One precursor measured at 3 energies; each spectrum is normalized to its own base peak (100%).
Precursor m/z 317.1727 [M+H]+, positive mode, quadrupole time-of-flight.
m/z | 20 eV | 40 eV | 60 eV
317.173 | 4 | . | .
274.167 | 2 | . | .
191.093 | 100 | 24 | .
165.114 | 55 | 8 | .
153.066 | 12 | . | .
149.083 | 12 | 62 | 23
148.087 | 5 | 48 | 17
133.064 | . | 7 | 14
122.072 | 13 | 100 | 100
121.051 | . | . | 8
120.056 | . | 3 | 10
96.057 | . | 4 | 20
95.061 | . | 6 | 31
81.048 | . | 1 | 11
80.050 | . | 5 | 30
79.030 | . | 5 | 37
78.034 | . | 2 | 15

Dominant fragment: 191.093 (C9H11N4O+) at low energy, 122.072 (C6H8N3+) at high energy.
Fragments: 191.093 C9H11N4O+, 165.114 C8H13N4+, 153.066 C7H9N2O2+, 149.083 C7H9N4+, 148.087 C8H10N3+, 122.072 C6H8N3+, 96.057 C4H6N3+, 95.061 C5H7N2+
Formula: C15H20N6O2
Smiles: CCc1noc(C)c1NC(=O)N1CCN(c2ncccn2)CC1
